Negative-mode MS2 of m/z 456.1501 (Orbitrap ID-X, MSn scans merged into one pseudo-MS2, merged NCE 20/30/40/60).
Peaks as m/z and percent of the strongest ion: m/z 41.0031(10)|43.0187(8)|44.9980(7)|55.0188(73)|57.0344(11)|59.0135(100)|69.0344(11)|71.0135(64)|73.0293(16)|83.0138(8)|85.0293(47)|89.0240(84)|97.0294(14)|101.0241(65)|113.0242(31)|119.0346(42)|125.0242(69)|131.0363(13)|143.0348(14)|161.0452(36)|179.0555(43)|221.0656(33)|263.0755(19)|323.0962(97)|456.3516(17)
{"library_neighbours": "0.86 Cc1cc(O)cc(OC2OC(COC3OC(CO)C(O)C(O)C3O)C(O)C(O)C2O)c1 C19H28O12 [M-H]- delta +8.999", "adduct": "[M-H]-", "formula": "C20H27NO11", "fragments": "323.0962 C12H19O10-; 125.0242 C6H5O3-; 101.0241 C4H5O3-; 89.0240 C3H5O3-; 85.0293 C4H5O2-; 71.0135 C3H3O2-; 59.0135 C2H3O2-; 55.0188 C3H3O-", "np_class": "Amino acids and Peptides / Amino acid glycosides / Cyanogenic glycosides", "smiles": "O1C(CO)C(O)C(O)C(O)C1OCC1OC(OC(C#N)c2ccccc2)C(O)C(O)C1O"}
